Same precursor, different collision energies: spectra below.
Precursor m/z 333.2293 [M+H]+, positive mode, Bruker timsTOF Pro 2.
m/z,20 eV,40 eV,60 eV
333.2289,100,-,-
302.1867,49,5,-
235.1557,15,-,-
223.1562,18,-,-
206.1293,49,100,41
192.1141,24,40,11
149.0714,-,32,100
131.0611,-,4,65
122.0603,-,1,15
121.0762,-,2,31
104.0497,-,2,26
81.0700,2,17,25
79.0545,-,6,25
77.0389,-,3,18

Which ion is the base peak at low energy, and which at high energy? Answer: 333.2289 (C18H29N4O2+) and 149.0714 (C8H9N2O+), respectively.
Assign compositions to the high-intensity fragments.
302.1867 C17H24N3O2+, 235.1557 C12H19N4O+, 223.1562 C11H19N4O+, 206.1293 C11H16N3O+, 192.1141 C10H14N3O+, 149.0714 C8H9N2O+, 131.0611 C8H7N2+, 122.0603 C7H8NO+
Neutral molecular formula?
C18H28N4O2
In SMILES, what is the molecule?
CC(C)c1ncncc1C(=O)N1CCN(C)C2(CCOCC2)CC1
